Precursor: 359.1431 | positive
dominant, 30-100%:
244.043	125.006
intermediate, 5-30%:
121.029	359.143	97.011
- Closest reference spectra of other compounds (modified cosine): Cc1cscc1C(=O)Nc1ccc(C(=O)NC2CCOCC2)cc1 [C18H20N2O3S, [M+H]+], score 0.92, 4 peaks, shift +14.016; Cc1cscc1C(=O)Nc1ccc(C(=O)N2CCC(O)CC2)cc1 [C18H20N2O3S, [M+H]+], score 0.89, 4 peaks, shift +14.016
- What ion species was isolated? [M+H]+
- Formulas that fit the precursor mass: C19H22N2O3S (+2.0 ppm), C24H19FO2 (-3.0 ppm), C15H22N2O8 (-5.0 ppm), C17H21F3N2OS (+8.8 ppm), C9H17F3N8O4 (+9.3 ppm); 91 CHNOPSFCl formulas within 10 ppm
- MolecularFormula: C19H22N2O3S
- Suggested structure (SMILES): Cc1cc(C(=O)Nc2ccc(C(=O)N(C)C3CCOCC3)cc2)cs1
- Which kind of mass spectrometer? Bruker timsTOF Pro 2
- Which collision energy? stepped 20/40/60 eV
- CCS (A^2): 197.5
